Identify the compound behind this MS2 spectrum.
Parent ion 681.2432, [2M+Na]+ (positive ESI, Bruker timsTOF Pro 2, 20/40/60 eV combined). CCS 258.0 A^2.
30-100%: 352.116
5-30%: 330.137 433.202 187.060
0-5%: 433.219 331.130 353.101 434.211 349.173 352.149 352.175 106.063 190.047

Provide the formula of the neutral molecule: C19H15N5O. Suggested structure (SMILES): Cc1c(C(=O)Nc2cnc3ccccc3c2)cnn1-c1ccccn1.
